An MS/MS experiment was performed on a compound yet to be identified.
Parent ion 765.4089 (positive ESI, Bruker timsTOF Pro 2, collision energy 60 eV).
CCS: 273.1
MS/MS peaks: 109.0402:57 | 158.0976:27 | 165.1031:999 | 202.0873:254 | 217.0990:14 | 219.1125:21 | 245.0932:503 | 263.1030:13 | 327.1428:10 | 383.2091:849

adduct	[2M+H]+
formula	C21H26N4O3
smiles	Cc1c(C(=O)N2CCc3c(cccc3N3CCOC3=O)C2)cnn1CC(C)C
